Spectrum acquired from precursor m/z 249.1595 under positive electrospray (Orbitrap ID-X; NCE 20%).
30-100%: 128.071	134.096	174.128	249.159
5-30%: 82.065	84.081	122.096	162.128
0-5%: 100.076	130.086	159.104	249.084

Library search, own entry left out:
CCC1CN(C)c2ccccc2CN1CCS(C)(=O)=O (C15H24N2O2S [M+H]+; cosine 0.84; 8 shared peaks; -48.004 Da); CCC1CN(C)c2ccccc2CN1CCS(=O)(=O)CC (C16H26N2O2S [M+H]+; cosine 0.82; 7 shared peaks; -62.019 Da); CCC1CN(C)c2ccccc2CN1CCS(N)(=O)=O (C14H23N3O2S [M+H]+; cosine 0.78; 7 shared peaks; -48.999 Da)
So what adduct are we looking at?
[M+H]+
Formulas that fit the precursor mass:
C14H20N2O2 (-1.0 ppm), C9H21ClN6 (+2.4 ppm), C7H20N8S (-3.8 ppm)
Empirical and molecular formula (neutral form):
C14H20N2O2
In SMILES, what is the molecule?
CCC1CN(C)c2ccccc2CN1CC(=O)O
